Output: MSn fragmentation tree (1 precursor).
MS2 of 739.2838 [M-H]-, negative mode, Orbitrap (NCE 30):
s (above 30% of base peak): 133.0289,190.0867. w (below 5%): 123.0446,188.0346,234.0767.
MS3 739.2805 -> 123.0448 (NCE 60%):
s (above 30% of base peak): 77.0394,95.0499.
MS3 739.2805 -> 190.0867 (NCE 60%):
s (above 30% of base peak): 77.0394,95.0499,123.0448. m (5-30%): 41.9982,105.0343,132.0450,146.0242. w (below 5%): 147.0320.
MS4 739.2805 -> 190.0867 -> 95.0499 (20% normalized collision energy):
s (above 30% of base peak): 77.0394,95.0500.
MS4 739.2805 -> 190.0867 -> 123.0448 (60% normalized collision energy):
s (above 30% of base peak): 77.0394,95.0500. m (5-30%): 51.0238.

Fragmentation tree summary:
C37H47N4O8S2- -(C26H35N3O6S2)-> C11H12NO2- -(C5H5NO)-> C6H7O-
{"formula": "C37H48N4O8S2", "name": "Odevixibat", "smiles": "CCCCC1(CCCC)CN(c2ccccc2)c2cc(SC)c(OCC(=O)NC(C(=O)NC(CC)C(=O)O)c3ccc(O)cc3)cc2S(=O)(=O)N1"}
